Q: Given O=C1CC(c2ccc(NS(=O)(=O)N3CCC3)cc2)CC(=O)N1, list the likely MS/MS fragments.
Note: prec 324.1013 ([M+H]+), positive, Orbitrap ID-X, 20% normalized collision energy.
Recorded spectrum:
79.021 16
120.011 15 C3H6NO2S+
148.099 31 C9H12N2+
203.081 100 C11H11N2O2+
204.089 49 C11H12N2O2+
232.108 22
237.032 23 C10H9N2O3S+
296.070 20 C12H14N3O4S+
